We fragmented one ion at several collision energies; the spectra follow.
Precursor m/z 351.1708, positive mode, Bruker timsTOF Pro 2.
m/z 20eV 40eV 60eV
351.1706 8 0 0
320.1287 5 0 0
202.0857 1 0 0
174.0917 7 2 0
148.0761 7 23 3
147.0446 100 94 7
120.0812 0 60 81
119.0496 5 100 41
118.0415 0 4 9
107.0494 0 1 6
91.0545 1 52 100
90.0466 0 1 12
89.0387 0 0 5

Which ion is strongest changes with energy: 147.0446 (C9H7O2+) at the low end, 91.0545 (C7H7+) at the high end.
{"adduct": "[M+H]+", "fragments": "148.0761 C9H10NO+; 147.0446 C9H7O2+; 120.0812 C8H10N+; 119.0496 C8H7O+; 91.0545 C7H7+; 90.0466 C7H6+", "formula": "C21H22N2O3", "smiles": "C1(N(Cc2ccc(C(=O)NC)cc2)C(=O)c2ccc3c(c2)COC3)CC1"}
